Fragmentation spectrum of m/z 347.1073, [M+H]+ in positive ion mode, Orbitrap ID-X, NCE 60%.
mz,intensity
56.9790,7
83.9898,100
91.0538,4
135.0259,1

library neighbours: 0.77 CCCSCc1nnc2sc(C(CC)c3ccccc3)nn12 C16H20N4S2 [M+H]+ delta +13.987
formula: C18H14N6S
fragments: 91.0538 C7H7+
groups: benzene ring, imidazole
smiles: c1ccc(Cc2nn3c(Cn4cnc5ccccc54)nnc3s2)cc1
name: 1-[(6-benzyl[1,2,4]triazolo[3,4-b][1,3,4]thiadiazol-3-yl)methyl]-1H-benzimidazole
